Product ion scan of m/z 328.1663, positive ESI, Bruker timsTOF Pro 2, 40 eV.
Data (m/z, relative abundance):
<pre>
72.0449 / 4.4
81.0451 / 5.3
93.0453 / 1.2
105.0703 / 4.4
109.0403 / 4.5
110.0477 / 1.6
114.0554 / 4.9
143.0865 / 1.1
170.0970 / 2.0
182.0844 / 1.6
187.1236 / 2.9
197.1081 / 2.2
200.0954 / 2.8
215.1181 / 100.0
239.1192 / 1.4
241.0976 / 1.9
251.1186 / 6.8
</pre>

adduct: [M+H]+
formula: C18H21N3O3
groups: amide, benzene ring, pyridine
smiles: CC(=O)NCCC(=O)Nc1cccnc1Oc1cccc(C)c1C
name: N-[2-(2,3-dimethylphenoxy)pyridin-3-yl]-3-acetamidopropanamide
